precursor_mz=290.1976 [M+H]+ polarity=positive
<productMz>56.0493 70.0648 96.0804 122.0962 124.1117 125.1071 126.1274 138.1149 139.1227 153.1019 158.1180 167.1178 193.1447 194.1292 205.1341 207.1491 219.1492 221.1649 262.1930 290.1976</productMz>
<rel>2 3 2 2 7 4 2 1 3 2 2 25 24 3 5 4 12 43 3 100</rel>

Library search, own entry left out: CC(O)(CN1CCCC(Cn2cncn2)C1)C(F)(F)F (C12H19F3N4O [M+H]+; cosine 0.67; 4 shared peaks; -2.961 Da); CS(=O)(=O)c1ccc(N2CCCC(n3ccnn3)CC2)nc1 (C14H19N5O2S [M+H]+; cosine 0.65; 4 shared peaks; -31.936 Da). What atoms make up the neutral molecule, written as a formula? C15H23N5O. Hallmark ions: 70.0648 = pyrrolinium (proline/pyrrolidine immonium). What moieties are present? lactam; tertiary amine; piperidine. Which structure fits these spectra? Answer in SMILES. C1C(Cn2ccnn2)CCCN1C1CCN(C2CC2)C1=O. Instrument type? Orbitrap ID-X. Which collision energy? NCE 20.
